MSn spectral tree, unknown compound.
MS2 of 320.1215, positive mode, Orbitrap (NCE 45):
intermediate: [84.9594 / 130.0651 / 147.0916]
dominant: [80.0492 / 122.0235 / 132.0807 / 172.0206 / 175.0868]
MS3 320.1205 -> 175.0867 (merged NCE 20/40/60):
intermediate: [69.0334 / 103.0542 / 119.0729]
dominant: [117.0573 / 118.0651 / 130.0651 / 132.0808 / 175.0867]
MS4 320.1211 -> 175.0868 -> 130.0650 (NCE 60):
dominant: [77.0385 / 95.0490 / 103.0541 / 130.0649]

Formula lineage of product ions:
C16H16F2N3O2+ -(C6H5F2NO)-> C10H11N2O+ -(CH3NO)-> C9H8N+
Q: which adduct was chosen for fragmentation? [M+H]+. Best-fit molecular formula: C16H15F2N3O2. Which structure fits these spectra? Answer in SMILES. O=C(c1ccc(OC(F)F)nc1)N1CCCC1c1ccncc1.
